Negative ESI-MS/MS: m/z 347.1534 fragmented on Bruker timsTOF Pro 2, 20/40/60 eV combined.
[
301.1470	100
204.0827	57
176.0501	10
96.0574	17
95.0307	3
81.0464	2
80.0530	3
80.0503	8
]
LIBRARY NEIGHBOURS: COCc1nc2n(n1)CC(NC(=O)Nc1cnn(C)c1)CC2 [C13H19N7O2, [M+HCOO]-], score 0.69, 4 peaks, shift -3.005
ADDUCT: [M+HCOO]-
FORMULA: C16H19FN4O
NEUTRAL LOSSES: CH2O2 (formic acid from the adduct) to 301.1470
RDBE: 9
SMILES: Cn1cc(NC(=O)NC(c2ccc(F)cc2)C2CCC2)cn1
